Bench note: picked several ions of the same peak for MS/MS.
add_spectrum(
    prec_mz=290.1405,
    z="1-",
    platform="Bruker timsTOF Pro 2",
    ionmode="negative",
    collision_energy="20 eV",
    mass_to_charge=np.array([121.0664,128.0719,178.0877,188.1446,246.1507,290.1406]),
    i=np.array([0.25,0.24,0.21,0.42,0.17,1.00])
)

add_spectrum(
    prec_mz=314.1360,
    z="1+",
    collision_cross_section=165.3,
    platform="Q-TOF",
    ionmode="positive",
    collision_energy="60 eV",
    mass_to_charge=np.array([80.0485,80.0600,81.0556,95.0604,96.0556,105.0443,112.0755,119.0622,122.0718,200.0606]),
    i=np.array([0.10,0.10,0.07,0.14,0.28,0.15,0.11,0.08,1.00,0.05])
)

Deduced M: 291.1478 from 290.1405 as [M-H]-; 291.1468 from 314.1360 as [M+Na]+.
{"formula": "C16H21NO4", "fragments": "from the [M-H]- precursor, 246.1507 C15H20NO2-, 188.1446 C13H18N-, 178.0877 C10H12NO2-, 128.0719 C6H10NO2-, 121.0664 C8H9O-", "name": "1-[2-(3,4-dimethylphenoxy)acetyl]piperidine-3-carboxylic acid", "smiles": "Cc1ccc(OCC(=O)N2CCCC(C(=O)O)C2)cc1C"}
